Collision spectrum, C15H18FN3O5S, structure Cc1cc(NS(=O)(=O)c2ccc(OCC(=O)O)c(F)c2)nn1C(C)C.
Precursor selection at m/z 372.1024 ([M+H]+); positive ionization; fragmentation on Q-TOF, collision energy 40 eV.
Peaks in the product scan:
mz,intensity,formula
96.056,80,
97.064,100,
124.088,18,
139.111,21,
160.018,16,
204.057,18,
205.065,43,
216.997,13,C8H6FO4S+
218.073,18,
232.992,14,C8H6FO5S+
264.079,31,
330.056,29,C12H13FN3O5S+
Collision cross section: 186.8
